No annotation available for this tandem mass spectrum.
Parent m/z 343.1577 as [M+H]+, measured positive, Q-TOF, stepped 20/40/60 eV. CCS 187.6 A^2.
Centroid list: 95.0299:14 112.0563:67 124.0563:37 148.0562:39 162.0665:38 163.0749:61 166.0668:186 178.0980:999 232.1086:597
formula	C18H19FN4O2
rdbe	11
smiles	CCc1nn(CCC(=O)Nc2ccc(F)cc2)c(=O)c(C#N)c1CC
name	3-(5-cyano-3,4-diethyl-6-oxo-1,6-dihydropyridazin-1-yl)-N-(4-fluorophenyl)propanamide
